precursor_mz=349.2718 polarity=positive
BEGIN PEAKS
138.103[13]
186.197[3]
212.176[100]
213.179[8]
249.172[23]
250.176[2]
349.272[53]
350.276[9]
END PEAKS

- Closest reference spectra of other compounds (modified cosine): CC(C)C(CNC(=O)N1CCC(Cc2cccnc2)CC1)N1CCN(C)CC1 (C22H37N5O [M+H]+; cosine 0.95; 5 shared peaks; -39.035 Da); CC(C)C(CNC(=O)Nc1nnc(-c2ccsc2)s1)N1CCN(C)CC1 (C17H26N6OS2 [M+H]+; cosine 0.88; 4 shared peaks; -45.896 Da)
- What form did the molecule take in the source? [M+H]+
- Give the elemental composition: C18H32N6O
- Can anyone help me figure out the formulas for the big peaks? 249.172 C13H21N4O+, 212.176 C11H22N3O+, 186.197 C10H24N3+, 138.103 C7H12N3+
- Compound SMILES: CN1CCN(CCC(C)(C)NC(=O)NC2CCc3[nH]cnc3C2)CC1
- Instrument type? Bruker timsTOF Pro 2
- CE: 20 eV
- Collision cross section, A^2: 185.1
